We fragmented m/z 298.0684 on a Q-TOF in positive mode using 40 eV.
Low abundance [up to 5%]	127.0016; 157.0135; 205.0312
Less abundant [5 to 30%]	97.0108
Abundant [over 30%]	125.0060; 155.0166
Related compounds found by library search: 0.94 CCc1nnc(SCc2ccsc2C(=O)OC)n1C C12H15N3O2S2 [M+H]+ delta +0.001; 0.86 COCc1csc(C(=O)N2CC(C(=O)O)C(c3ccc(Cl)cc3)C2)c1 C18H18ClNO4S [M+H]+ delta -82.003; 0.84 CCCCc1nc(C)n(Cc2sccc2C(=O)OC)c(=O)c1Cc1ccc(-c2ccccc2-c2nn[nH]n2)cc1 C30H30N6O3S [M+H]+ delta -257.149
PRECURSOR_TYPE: [M+H]+
Write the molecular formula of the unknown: C12H15N3O2S2
Determine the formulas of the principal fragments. 155.0166 C7H7O2S+; 125.0060 C6H5OS+; 97.0108 C5H5S+
SMILES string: CCCc1nnc(SCc2ccsc2C(=O)OC)[nH]1
